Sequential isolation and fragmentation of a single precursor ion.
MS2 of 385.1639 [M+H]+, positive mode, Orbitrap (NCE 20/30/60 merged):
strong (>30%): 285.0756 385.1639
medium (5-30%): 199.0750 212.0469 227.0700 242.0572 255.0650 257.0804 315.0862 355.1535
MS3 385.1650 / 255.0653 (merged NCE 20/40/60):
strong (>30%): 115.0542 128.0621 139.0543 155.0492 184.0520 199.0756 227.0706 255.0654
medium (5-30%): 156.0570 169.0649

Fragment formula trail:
C22H25O6+, minus C7H14O2 gives C15H11O4+
1. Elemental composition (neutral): C22H24O6
2. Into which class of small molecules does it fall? Hydrolyzable tannins
3. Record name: Schizandrin C
4. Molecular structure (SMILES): COc1c2c(cc3c1-c1c(cc4c(c1OC)OCO4)CC(C)C(C)C3)OCO2
5. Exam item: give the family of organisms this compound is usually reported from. Schisandraceae
